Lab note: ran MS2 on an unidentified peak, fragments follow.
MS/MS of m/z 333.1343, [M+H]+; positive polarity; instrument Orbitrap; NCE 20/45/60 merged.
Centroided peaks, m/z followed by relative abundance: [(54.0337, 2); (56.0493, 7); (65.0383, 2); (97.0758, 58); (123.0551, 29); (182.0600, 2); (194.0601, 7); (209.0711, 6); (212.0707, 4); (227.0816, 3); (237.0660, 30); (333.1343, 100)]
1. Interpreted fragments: 237.0660 C14H9N2O2+, 209.0711 C13H9N2O+, 194.0601 C13H8NO+, 123.0551 C6H7N2O+, 97.0758 C5H9N2+
2. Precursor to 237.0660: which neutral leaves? C5H8N2
3. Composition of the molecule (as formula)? C19H16N4O2
4. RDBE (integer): 14
5. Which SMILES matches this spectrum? Cc1cc(C(=O)Nc2cccc(-c3nc4ccccc4o3)c2)n(C)n1
